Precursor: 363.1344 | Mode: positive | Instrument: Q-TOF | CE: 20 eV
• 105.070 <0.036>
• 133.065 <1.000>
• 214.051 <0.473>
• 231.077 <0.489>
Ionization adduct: [M+H]+. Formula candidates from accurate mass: C21H18N2O4 (+1.3 ppm), C17H24ClFO5 (-6.9 ppm), C18H22N2O4S (-8.0 ppm); 109 CHNOPSFCl formulas within 10 ppm. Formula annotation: C21H18N2O4. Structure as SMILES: O=C(NC1CCOc2ccccc21)c1cccc(NC(=O)c2ccco2)c1.
